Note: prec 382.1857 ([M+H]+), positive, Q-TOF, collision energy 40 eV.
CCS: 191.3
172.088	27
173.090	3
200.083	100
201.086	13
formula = C18H22F3N5O
smiles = N1(C(=O)c2ccc(-c3n[nH]c(CC)n3)cc2)CCCN(CC(F)(F)F)CC1
